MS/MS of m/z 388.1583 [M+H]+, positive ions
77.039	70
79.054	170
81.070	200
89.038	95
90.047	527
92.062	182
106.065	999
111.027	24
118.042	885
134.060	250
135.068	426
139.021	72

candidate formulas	C15H24F3NO7 (+1.4 ppm), C21H25NO4S (+1.5 ppm), C18H27Cl2N3O2 (+7.7 ppm), C11H20F3N7O5 (+8.3 ppm), C15H23FN5O4P (+10.0 ppm); 92 CHNOPSFCl formulas within 10 ppm
formula	C21H25NO4S
fragments	135.068 C8H9NO+, 134.060 C8H8NO+, 118.042 C8H6O+, 106.065 C7H8N+, 92.062 C7H8+, 90.047 C7H6+, 81.070 C6H9+, 79.054 C6H7+
smiles	Cc1ccc(S(=O)(=O)Cc2ccc(C(=O)NC3CCC(O)CC3)cc2)cc1
instrument	Bruker timsTOF Pro 2
collision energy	60 eV
ccs	208.0
